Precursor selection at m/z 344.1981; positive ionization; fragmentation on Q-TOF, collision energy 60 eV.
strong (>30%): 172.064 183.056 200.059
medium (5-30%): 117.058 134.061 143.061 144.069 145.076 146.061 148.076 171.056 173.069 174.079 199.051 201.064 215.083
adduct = [M+H]+
precursor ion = C19H26N3O3+
formula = C19H25N3O3
rdbe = 9
groups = amide; alcohol; methoxy; benzene ring; pyrazole
name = N-(1-cyclopentyl-2-hydroxyethyl)-1-(2-methoxyphenyl)-5-methyl-1H-pyrazole-4-carboxamide
smiles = Cc1c(C(=O)NC(CO)C2CCCC2)cnn1-c1ccccc1OC
